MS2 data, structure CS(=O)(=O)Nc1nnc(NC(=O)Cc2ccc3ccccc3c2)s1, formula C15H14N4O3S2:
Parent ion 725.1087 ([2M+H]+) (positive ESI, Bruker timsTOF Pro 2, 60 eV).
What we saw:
116.015 [0.13]
141.070 [0.27]
168.056 [0.21]
195.001 [1.00]
196.996 [0.04]
